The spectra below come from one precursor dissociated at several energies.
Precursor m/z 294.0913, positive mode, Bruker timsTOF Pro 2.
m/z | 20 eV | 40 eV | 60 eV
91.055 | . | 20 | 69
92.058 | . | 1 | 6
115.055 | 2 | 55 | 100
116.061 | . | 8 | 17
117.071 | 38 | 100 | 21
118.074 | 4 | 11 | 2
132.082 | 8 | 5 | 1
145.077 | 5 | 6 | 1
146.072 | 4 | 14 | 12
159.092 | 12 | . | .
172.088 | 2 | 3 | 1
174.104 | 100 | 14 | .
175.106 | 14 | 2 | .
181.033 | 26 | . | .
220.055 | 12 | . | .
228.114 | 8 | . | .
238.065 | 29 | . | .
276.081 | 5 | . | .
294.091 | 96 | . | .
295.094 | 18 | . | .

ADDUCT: [M+H]+
FORMULA: C13H15N3O3S
NAME: N-(5-ethyl-1,2,4-oxadiazol-3-yl)-2,3-dihydro-1H-indene-5-sulfonamide
SMILES: CCc1nc(NS(=O)(=O)c2ccc3c(c2)CCC3)no1
